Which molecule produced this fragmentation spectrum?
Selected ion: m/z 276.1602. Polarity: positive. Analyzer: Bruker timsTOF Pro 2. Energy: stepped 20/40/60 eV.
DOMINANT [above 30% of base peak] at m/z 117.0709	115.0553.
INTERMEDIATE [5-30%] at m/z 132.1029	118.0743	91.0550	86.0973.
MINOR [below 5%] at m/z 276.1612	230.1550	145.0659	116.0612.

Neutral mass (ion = [M+H]+): 276.1602 - 1.0073 = 275.1529 Da.
Accurate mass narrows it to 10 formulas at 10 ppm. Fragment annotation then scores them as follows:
C16H21NO3 +2.8 ppm, 94%
C14H18FN5 -6.2 ppm, 87%
C10H22N5O2P +6.6 ppm, 29%
Annotation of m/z 132.1029 as C6H14NO2+ requires C16H21NO3; C14H18FN5 cannot supply it.
Most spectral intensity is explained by C16H21NO3; it sits at +2.8 ppm with RDBE 7.
The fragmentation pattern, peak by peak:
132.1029 C6H14NO2+, loss of C10H8O
117.0709 C9H9+, loss of C7H13NO3
115.0553 C9H7+, loss of C7H15NO3
91.0550 C7H7+, loss of C9H15NO3; benzyl/tropylium
86.0973 C5H12N+, loss of C11H10O3; leucine/isoleucine immonium
Structural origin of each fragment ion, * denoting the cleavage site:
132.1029 *NC(CC(C)C)C(=O)O
117.0709 *C1Cc2ccccc2C1
115.0553 *C1Cc2ccccc2C1
86.0973 *NC(*)CC(C)C
Taken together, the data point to (2S)-2-[(2,3-dihydro-1H-inden-2-yl)formamido]-4-methylpentanoic acid (C16H21NO3; CC(C)CC(NC(=O)C1Cc2ccccc2C1)C(=O)O).
